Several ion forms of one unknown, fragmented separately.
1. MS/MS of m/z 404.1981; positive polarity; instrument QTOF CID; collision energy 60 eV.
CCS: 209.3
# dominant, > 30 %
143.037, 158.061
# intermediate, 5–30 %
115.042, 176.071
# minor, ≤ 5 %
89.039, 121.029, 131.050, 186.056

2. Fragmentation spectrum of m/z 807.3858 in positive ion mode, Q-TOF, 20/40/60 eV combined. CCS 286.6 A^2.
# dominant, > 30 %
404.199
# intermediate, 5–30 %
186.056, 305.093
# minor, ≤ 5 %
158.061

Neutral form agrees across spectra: 403.1908 from 404.1981 as [M+H]+, 403.1893 from 807.3858 as [2M+H]+.
- Elemental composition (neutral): C24H25N3O3
- What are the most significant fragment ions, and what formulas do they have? from the [M+H]+ precursor, 158.061 C10H8NO+, 143.037 C9H5NO+, 115.042 C8H5N+
- Structure, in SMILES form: c1(NC(=O)c2cc3ccccc3c(OC)n2)ccc(C(=O)N2CCCCCC2)cc1
